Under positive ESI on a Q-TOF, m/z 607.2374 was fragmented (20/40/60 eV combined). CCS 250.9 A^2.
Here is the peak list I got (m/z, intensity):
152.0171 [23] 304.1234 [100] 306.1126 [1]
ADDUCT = [2M+H]+
FORMULA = C14H17N5OS
PRECURSOR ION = C28H35N10O2S2+
SMILES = CCc1nnc2n1CCN(C(=O)c1csc(C3CC3)n1)C2
